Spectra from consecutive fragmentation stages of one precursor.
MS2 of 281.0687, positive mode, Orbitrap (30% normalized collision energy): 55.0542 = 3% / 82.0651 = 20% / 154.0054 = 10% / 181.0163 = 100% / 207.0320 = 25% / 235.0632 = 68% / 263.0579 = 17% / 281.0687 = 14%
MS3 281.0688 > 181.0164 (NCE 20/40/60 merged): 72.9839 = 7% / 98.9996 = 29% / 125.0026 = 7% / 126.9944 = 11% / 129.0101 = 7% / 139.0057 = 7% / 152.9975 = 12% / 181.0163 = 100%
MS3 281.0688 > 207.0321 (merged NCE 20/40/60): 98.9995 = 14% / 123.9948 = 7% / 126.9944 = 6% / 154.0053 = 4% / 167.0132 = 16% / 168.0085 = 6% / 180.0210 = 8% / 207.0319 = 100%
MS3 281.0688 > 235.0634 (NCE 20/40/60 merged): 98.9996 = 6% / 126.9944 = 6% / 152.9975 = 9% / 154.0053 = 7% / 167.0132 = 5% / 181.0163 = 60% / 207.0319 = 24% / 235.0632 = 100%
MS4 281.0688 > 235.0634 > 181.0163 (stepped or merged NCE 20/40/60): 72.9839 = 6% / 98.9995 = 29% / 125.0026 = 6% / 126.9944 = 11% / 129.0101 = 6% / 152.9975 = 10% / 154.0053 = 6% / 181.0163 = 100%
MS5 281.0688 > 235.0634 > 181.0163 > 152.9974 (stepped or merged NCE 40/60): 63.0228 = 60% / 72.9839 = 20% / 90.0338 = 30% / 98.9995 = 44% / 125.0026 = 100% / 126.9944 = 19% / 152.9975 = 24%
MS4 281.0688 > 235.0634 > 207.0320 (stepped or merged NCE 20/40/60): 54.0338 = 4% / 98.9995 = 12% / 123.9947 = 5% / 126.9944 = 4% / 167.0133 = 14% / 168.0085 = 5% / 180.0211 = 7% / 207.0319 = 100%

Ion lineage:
C13H14ClN2O3+ -(C5H8O2)-> C8H6ClN2O+
C13H14ClN2O3+ -(C3H6O2)-> C10H8ClN2O+
C13H14ClN2O3+ -(CH2O2)-> C12H12ClN2O+ -(C4H6)-> C8H6ClN2O+ -(CH2N)-> C7H4ClNO+
C13H14ClN2O3+ -(CH2O2)-> C12H12ClN2O+ -(C2H4)-> C10H8ClN2O+
Adduct: [M+H]+
Formula: C13H13ClN2O3
Smiles: O=C(O)C1CCN(c2noc3ccc(Cl)cc23)CC1
